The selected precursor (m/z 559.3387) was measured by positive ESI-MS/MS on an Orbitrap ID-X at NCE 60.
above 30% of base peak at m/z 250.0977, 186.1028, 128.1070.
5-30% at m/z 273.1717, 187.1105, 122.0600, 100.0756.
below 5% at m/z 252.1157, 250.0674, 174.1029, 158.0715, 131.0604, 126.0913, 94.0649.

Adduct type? [M+H]+. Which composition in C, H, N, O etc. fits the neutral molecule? C32H42N6O3. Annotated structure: Cc1ccc(CCCO)c(NCc2ccc3nc(NCCCN4CCOCC4)n(Cc4nc(C)ccc4O)c3c2)c1.
